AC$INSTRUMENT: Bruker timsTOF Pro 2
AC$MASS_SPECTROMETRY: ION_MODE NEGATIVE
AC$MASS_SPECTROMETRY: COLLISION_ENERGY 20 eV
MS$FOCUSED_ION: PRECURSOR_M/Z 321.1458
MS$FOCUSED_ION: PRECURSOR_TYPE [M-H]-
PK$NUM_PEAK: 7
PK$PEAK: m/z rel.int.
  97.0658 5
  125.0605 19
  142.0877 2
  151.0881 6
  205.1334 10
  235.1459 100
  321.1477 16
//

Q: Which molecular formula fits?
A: C16H22N2O5
Q: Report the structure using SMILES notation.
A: c1c(C2CCN(C(=O)CC3CCCCO3)CC2)noc1C(=O)O
